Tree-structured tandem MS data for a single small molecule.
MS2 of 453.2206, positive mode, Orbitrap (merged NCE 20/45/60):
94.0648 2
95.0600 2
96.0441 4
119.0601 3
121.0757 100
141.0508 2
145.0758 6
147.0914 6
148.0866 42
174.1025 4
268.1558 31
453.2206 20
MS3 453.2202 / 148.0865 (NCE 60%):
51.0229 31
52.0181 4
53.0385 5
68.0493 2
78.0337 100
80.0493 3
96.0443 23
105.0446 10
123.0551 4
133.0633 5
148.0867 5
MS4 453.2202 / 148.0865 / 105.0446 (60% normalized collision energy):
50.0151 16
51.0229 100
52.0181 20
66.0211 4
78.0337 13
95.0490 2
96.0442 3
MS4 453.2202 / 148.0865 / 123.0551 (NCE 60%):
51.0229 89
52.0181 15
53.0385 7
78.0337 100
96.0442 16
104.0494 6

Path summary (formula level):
C24H27F2N6O+, minus C16H17F2N3O gives C8H10N3+, minus C2H5N gives C6H5N2+
Adduct	[M+H]+
Formula	C24H26F2N6O
Smiles	n1ccccc1N1CCN(c2cncc(C(C)NC(=O)CCc3ccc(F)c(F)c3)n2)CC1
